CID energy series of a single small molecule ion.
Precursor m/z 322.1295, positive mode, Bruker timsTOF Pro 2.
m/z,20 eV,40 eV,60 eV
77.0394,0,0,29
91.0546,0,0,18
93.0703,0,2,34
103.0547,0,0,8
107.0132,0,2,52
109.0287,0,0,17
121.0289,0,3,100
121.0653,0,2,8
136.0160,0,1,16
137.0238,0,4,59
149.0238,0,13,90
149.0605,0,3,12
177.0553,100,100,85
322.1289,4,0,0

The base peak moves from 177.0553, C10H9O3+, at the lowest energy to 121.0289, C7H5O2+, at the highest.
- What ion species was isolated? [M+H]+
- Peak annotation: 177.0553 C10H9O3+; 149.0605 C9H9O2+; 149.0238 C8H5O3+; 137.0238 C7H5O3+; 121.0289 C7H5O2+; 109.0287 C6H5O2+; 107.0132 C6H3O2+; 93.0703 C7H9+
- What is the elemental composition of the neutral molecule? C16H19NO6
- Inferred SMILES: O=C(O)CC1COCCN1C(=O)c1ccc2c(c1)OCCCO2
